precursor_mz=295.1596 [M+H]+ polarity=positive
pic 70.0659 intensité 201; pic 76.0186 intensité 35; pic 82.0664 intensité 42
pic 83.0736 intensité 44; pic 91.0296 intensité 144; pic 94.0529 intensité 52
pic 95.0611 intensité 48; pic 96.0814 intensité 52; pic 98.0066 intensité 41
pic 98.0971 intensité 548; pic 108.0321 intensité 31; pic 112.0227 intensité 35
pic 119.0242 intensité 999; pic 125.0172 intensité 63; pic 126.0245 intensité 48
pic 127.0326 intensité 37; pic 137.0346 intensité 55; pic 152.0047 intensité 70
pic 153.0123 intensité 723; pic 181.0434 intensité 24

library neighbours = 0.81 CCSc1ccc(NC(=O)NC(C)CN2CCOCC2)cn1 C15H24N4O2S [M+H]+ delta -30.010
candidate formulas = C14H22N4OS (+3.0 ppm), C12H24FN2O3P (+5.0 ppm), C13H26O5S (+7.6 ppm); 20 CHNOPSFCl formulas within 10 ppm
formula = C14H22N4OS
fragments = 153.0123 C6H5N2OS+; 152.0047 C6H4N2OS+; 125.0172 C5H5N2S+; 119.0242 C6H3N2O+; 98.0971 C6H12N+; 94.0529 C5H6N2+; 91.0296 C5H3N2+; 70.0659 C4H8N+
smiles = CCSc1ccc(NC(=O)NC2CCN(C)CC2)cn1
name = 3-[6-(ethylsulfanyl)pyridin-3-yl]-1-(1-methylpiperidin-4-yl)urea
instrument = Bruker timsTOF Pro 2
collision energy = 60 eV
